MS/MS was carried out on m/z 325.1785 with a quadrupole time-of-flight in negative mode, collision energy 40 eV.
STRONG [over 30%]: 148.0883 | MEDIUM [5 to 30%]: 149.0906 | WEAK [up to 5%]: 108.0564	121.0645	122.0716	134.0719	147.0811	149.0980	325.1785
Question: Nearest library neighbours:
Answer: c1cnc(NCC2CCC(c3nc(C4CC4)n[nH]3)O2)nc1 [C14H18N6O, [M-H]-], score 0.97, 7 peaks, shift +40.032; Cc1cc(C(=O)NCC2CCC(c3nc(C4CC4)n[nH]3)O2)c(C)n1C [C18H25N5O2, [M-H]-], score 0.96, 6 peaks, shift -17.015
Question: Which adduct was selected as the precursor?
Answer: [M-H]-
Question: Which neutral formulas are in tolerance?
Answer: C17H22N6O (+0.8 ppm), C16H32ClFOS (+3.5 ppm), C22H24F2 (+3.6 ppm), C14H28F2N2O2S (+5.6 ppm), C14H26N6OS (-9.5 ppm); 32 CHNOPSFCl formulas within 10 ppm
Question: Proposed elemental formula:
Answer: C17H22N6O
Question: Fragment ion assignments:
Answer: 148.0883 C8H10N3-; 108.0564 C5H6N3-
Question: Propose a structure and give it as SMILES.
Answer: Cn1cc(CNCC2CCC(c3nc(C4CC4)n[nH]3)O2)cc1C#N
